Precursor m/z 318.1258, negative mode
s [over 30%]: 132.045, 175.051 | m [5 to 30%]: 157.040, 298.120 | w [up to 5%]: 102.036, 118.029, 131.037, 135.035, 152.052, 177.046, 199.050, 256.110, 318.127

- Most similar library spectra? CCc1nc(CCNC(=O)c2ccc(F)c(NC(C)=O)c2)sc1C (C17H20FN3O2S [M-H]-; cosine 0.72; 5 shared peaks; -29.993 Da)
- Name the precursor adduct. [M-H]-
- Which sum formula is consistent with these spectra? C16H18FN3O3
- Which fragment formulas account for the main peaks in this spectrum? 298.120 C16H16N3O3-; 175.051 C9H7N2O2-; 157.040 C9H5N2O-; 152.052 C8H7FNO-; 132.045 C8H6NO-
- Please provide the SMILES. CC(=O)Nc1ccc(C(=O)NC2CC(=O)N(C3CC3)C2)cc1F
- MS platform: Bruker timsTOF Pro 2
- Energy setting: 40 eV
- Collision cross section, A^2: 183.7
